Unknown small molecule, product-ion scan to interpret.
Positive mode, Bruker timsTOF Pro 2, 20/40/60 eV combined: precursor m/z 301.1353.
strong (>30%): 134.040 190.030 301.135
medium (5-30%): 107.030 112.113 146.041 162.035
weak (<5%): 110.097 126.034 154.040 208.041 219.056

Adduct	[M+H]+
Neutral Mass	300.1274
Precursor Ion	C17H18FN2O2+
Fragments	190.030 C10H5FNO2+; 162.035 C9H5FNO+; 146.041 C9H5FN+; 134.040 C8H5FN+; 112.113 C7H14N+
Formula	C17H17FN2O2
Rdbe	10
Groups	amide; phenol; benzene ring; pyridine; pyrrolidine; aryl fluoride
Smiles	O=C(c1cc2cc(F)ccc2nc1O)N1CC2CCCC2C1
